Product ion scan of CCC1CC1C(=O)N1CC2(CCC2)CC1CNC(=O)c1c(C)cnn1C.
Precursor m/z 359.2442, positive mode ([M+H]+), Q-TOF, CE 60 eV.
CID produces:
mz,intensity
136.087,3
124.112,14
123.056,100
97.076,5
97.065,2
96.081,5
96.044,2
95.086,3
95.061,3
91.054,3
85.040,3
81.070,6
79.055,13
77.039,3
68.050,3
CCS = 196.7
